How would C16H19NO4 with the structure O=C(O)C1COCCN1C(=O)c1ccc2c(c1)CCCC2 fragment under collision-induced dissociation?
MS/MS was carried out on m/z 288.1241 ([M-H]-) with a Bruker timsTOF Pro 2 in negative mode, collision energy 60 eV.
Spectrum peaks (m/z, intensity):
Abundant [over 30%]: 131.0867 [C10H11-] 175.0759 [C11H11O2-]
Less abundant [5 to 30%]: 168.0824 [C12H10N-] 169.0896 [C12H11N-] 175.0872
Low abundance [up to 5%]: 142.0663 [C10H8N-]
Collision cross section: 174.8
